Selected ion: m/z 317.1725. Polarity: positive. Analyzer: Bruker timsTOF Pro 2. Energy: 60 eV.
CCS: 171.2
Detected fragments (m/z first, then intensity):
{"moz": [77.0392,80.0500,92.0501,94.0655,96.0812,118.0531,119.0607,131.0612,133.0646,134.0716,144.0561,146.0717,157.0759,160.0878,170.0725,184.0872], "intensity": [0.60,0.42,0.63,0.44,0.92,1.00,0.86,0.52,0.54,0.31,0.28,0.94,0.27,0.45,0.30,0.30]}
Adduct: [M+H]+
Precursor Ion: C15H21N6O2+
Formula: C15H20N6O2
Name: 2-[3-hydroxy-1-(1-phenyl-1H-1,2,3,4-tetrazol-5-yl)piperidin-3-yl]-N-methylacetamide
Smiles: CNC(=O)CC1(O)CCCN(c2nnnn2-c2ccccc2)C1
